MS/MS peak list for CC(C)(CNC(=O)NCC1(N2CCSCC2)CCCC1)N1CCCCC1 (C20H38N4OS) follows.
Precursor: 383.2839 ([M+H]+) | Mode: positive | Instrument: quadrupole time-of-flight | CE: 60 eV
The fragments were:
72.0815	53	C4H10N+
76.0225	78	C2H6NS+
79.0551	60	C6H7+
81.0708	191	C6H9+
84.0819	22	C5H10N+
86.0972	999	C5H12N+
98.0609	43	C5H8NO+
98.0971	183	C6H12N+
104.0536	285	C4H10NS+
110.0970	31	C7H12N+
116.0533	29	C5H10NS+
125.1199	24	C8H15N+
140.1442	178	C9H18N+
156.0844	91	C8H14NS+
183.1505	182	C10H19N2O+
184.1160	210	C10H18NS+
CCS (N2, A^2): 195.1
